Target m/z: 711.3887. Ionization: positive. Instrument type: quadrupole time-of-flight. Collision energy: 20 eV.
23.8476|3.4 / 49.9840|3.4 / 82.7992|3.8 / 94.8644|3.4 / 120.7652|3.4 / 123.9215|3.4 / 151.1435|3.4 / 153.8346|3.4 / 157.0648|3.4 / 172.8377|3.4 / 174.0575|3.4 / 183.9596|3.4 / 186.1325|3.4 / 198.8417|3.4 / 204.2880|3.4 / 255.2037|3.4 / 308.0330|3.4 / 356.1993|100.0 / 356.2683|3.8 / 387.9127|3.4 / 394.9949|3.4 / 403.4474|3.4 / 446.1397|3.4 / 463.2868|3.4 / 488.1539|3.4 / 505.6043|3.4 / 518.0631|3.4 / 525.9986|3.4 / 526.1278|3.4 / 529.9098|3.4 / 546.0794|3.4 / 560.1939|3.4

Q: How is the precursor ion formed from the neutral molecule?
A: [2M+H]+
Q: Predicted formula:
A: C20H25N3O3
Q: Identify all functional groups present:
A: amide, benzene ring, pyridine
Q: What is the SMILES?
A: CCOc1cc(CNc2ccnc(C(=O)N(C)C)c2)c2c(c1)CC(C)O2
Q: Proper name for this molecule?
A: 4-{[(5-ethoxy-2-methyl-2,3-dihydro-1-benzofuran-7-yl)methyl]amino}-N,N-dimethylpyridine-2-carboxamide
